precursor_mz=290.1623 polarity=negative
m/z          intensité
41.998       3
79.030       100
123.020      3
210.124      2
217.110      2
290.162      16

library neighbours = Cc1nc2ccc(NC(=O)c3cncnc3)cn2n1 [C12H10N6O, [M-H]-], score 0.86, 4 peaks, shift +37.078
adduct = [M-H]-
candidate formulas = C14H21N5O2 (+0.2 ppm), C14H29NOS2 (+1.8 ppm), C9H22ClN9 (+3.1 ppm), C11H22FN5O3 (-3.7 ppm), C9H21F4N5O (+4.6 ppm); 6 CHNOPSFCl formulas within 5 ppm
formula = C14H21N5O2
smiles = CN(C)C(=O)CN1CCC(NC(=O)c2ccnnc2)CC1
instrument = Orbitrap ID-X
collision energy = NCE 30%
